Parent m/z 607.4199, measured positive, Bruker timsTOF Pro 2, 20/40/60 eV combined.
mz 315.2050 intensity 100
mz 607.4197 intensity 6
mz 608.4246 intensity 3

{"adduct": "[2M+Na]+", "neutral_mass": "292.2151", "formula": "C17H28N2O2", "precursor_ion": "C34H56N4NaO4+"}
